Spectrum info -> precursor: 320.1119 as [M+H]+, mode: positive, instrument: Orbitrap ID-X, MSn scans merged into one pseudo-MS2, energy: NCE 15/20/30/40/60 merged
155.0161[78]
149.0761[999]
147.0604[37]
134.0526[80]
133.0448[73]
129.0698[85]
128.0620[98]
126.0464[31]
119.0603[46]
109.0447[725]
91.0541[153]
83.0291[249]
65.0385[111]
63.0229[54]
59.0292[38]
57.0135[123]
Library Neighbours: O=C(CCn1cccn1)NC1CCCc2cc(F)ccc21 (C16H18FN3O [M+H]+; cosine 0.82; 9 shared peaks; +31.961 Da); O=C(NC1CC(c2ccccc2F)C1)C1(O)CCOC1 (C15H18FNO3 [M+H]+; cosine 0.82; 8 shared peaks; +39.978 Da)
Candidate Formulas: C9H20ClF2N5OS (+0.3 ppm), C17H18FNO2S (+1.2 ppm), C8H19ClFN5O5 (-3.9 ppm), C7H19F2N7OS2 (-4.5 ppm); 24 CHNOPSFCl formulas within 5 ppm
Formula: C17H18FNO2S
Smiles: C1CCC(c2ccc(F)cc2)N1S(=O)(=O)c1ccc(C)cc1
Name: Ro 67-7476
